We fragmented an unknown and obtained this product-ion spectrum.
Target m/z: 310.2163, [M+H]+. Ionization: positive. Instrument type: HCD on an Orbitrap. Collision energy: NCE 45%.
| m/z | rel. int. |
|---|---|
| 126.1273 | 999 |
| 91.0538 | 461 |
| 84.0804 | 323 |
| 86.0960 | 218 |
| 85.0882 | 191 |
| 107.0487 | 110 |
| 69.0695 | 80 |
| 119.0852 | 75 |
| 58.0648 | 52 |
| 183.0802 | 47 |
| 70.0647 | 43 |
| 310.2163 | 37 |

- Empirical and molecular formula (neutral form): C21H27NO
- Anyone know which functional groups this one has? tertiary amine, benzene ring, piperidine
- Any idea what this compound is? Benproperine
- Inferred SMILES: CC(COc1ccccc1Cc1ccccc1)N1CCCCC1
